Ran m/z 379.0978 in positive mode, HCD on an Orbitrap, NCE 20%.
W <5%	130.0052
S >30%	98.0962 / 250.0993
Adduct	[M+H]+
Neutral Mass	378.0902
Candidate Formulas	C19H20Cl2N2O2 (+0.9 ppm), C15H15FN6O3S (-1.4 ppm), C13H25F2O4PS2 (+1.4 ppm); 79 CHNOPSFCl formulas within 5 ppm
Formula	C19H20Cl2N2O2
Precursor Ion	C19H21Cl2N2O2+
Smiles	C1CN(C(=O)Cc2ccccc2Cl)CCC1COc1ccncc1Cl
Name	2-(2-chlorophenyl)-1-(4-{[(3-chloropyridin-4-yl)oxy]methyl}piperidin-1-yl)ethan-1-one
